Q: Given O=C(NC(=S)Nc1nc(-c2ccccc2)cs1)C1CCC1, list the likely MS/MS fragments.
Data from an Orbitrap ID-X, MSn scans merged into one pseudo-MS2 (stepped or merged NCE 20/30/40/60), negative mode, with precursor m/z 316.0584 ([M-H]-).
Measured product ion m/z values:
41.998 128
56.980 97
57.975 200
66.010 667
71.991 199
95.025 113
98.061 138
133.012 313
175.033 999
200.028 713
257.075 481
316.057 116
